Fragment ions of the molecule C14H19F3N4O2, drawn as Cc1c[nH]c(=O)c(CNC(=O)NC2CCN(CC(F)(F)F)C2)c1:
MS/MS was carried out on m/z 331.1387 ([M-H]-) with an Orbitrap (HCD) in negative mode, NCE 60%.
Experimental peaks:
strong (>30%): 137.0714
medium (5-30%): 135.0559 121.0528 108.0450
weak (<5%): 120.0450 41.9981
